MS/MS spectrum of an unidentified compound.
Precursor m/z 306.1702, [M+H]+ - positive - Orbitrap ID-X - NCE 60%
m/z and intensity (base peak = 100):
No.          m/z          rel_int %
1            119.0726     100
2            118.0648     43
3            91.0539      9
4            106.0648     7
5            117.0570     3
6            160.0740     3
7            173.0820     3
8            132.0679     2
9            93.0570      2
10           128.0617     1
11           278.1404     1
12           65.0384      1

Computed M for [M+H]+: 306.1702 - 1.0073 = 305.1629
Searched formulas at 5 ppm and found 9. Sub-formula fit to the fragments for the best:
C17H23NO4 +0.7 ppm, 95%
C15H25F2NOS +1.4 ppm, 68%
C10H23N7O2S -1.5 ppm, 68%
C18H19N5 -3.7 ppm, 99%
C11H24N5O3P +4.1 ppm, 69%
Only C18H19N5 explains m/z 160.0740, assigning it to C8H8N4+; C17H23NO4 does not.
Selected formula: C18H19N5 (error -3.7 ppm, RDBE 12).
Fragment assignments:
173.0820 C9H9N4+, loss of C9H11N
160.0740 C8H8N4+, loss of C10H12N
119.0726 C8H9N+, loss of C10H11N4
118.0648 C8H8N+, loss of C10H12N4
117.0570 C8H7N+, loss of C10H13N4
106.0648 C7H8N+, loss of C11H12N4
91.0539 C7H7+, loss of C11H13N5
Which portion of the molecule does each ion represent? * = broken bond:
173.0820 *CNc1cccc(-c2ncn[nH]2)c1
160.0740 *Nc1cccc(-c2ncn[nH]2)c1
106.0648 *CNc1cccc(*)c1
In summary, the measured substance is c1cc(NCc2ccc(C3CCC3)nc2)cc(-c2ncn[nH]2)c1, of composition C18H19N5.
